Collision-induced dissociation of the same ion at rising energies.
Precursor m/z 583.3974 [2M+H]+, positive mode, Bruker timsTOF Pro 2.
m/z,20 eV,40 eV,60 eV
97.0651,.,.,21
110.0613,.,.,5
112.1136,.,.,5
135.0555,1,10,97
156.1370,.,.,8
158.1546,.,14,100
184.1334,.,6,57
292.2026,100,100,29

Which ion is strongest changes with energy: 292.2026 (C16H26N3O2+) at the low end, 158.1546 (C9H20NO+) at the high end.
1. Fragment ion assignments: 292.2026 C16H26N3O2+; 184.1334 C10H18NO2+; 158.1546 C9H20NO+; 135.0555 C7H7N2O+; 97.0651 C6H9O+
2. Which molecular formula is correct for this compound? C16H25N3O2
3. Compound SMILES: CCCN(CC1CCCCO1)C(=O)Nc1ccncc1C
